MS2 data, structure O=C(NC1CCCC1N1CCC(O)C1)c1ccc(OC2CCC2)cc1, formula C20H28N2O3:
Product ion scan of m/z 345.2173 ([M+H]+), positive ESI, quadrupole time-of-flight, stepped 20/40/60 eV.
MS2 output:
345.2182   999
121.0288   986
258.1496   849
204.1025   333
138.0555   279
175.0761   250
192.1026   202
